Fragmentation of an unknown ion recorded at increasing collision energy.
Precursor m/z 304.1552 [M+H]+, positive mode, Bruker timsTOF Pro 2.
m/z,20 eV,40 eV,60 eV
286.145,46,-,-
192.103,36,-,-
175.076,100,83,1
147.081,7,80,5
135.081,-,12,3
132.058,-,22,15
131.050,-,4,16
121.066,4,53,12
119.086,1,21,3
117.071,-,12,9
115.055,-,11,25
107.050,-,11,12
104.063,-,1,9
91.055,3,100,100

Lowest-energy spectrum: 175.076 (C11H11O2+) on top. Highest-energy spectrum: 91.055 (C7H7+) on top.
fragments: 286.145 C17H20NO3+; 192.103 C11H14NO2+; 175.076 C11H11O2+; 147.081 C10H11O+; 135.081 C9H11O+; 132.058 C9H8O+; 131.050 C9H7O+; 121.066 C8H9O+
formula: C17H21NO4
smiles: COc1ccccc1CC(CNC(=O)C1CC=CC1)C(=O)O
